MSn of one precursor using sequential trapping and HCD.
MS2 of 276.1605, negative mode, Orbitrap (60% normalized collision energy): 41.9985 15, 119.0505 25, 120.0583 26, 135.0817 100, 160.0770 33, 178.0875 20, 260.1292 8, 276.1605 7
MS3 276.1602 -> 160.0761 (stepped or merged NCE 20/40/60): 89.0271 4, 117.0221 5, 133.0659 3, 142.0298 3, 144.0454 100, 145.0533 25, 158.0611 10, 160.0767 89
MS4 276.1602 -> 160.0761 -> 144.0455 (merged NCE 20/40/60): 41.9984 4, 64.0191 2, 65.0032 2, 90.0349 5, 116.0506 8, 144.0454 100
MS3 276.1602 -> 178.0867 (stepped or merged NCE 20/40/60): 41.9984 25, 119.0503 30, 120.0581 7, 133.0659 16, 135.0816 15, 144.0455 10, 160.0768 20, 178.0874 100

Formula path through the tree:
C16H22NO3- -(C6H12O2)-> C10H10NO- -(CH4)-> C9H6NO-
C16H22NO3- -(C6H10O)-> C10H12NO2-
Which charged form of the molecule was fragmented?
[M-H]-
Which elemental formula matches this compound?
C16H23NO3
Annotation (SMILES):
CC(C)c1ccc(C(=O)NC2CCCCC2O)c(O)c1
